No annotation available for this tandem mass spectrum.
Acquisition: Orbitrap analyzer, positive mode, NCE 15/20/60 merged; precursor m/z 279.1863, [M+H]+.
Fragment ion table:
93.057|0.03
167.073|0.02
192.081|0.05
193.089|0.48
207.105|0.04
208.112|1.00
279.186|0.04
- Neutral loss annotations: C4H9N (pyrrolidine) to 208.112
- Which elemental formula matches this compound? C19H22N2
- Elucidated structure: Cc1ccc(C(=CCN2CCCC2)c2ccccn2)cc1
- Record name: triprolidine
